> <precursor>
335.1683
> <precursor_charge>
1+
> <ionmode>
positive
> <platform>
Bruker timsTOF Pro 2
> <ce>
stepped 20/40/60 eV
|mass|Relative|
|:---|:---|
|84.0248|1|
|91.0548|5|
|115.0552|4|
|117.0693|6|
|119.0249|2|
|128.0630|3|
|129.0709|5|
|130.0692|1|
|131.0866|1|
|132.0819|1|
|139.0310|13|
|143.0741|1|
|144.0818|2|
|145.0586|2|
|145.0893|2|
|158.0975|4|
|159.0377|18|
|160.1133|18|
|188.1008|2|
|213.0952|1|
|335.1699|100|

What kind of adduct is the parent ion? [M+H]+. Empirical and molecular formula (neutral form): C17H20F2N4O. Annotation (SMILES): CN1CC(NC(=O)c2ccnn2CC(F)F)C(c2ccccc2)C1.
